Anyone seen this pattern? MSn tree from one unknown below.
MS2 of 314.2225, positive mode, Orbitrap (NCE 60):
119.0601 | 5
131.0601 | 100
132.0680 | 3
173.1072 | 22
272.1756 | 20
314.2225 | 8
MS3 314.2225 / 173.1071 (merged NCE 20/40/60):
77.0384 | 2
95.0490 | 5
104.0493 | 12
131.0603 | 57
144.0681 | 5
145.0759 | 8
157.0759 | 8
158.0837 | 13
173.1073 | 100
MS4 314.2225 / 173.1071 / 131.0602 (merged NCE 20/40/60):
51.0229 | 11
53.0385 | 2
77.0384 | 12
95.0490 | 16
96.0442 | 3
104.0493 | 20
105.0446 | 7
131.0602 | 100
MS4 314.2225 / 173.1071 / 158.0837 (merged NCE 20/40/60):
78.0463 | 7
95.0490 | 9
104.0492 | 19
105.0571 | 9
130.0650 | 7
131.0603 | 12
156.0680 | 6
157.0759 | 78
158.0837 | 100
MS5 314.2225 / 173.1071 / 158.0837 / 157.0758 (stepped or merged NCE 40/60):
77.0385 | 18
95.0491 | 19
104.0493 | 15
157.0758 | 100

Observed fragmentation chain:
C19H28N3O+, minus C8H15NO gives C11H13N2+, minus C3H6 gives C8H7N2+
C19H28N3O+, minus C8H15NO gives C11H13N2+, minus CH3 gives C10H10N2+, minus H gives C10H9N2+
- Precursor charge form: [M+H]+
- Anyone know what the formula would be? C19H27N3O
- What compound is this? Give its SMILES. CCCn1cnc2cc(CNC(=O)CCC3CCCC3)ccc21
- Assigned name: 3-CYCLOPENTYL-N-[(1-PROPYL-1H-1,3-BENZODIAZOL-5-YL)METHYL]PROPANAMIDE
